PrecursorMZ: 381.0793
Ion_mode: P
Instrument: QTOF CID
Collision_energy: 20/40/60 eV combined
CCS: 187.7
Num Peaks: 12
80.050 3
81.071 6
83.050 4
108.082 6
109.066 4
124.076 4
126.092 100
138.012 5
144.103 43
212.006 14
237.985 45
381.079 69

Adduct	[M+H]+
Neutral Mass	380.0710
Precursor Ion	C16H18ClN4O3S+
Fragments	237.985 C9H5ClN3OS+; 212.006 C8H7ClN3S+; 144.103 C7H14NO2+; 126.092 C7H12NO+; 109.066 C7H9O+; 108.082 C7H10N+; 83.050 C5H7O+; 81.071 C6H9+
Formula	C16H17ClN4O3S
Rdbe	10
Smiles	O=C(O)CC1CCCN(C(=O)Nc2nnc(-c3cccc(Cl)c3)s2)C1
Name	2-(1-{[5-(3-chlorophenyl)-1,3,4-thiadiazol-2-yl]carbamoyl}piperidin-3-yl)acetic acid
